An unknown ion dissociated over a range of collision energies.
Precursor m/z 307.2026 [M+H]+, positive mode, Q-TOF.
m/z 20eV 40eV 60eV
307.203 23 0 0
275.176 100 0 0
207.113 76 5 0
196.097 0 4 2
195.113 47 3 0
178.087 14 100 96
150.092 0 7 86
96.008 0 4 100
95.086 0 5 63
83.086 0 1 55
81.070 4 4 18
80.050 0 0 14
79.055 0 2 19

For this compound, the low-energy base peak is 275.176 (C16H23N2O2+) and the high-energy base peak is 96.008 (C4H2NO2+).
What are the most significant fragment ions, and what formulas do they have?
275.176 C16H23N2O2+, 207.113 C11H15N2O2+, 195.113 C10H15N2O2+, 178.087 C10H12NO2+, 150.092 C9H12NO+, 96.008 C4H2NO2+, 95.086 C7H11+, 83.086 C6H11+
Formula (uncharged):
C17H26N2O3
SMILES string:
COC1(C)CCN(C(=O)c2coc(C3CCCCC3)n2)CC1
Name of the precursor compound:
1-(2-cyclohexyl-1,3-oxazole-4-carbonyl)-4-methoxy-4-methylpiperidine
